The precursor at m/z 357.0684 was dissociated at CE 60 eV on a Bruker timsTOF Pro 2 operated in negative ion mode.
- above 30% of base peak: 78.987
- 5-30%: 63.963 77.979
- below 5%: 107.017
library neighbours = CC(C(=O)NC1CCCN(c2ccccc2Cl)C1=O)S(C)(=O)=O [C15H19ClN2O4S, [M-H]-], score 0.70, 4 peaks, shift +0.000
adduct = [M-H]-
formula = C15H19ClN2O4S
smiles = CCS(=O)(=O)CC(=O)NC1CCCN(c2ccccc2Cl)C1=O
name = N-[1-(2-chlorophenyl)-2-oxopiperidin-3-yl]-2-(ethanesulfonyl)acetamide
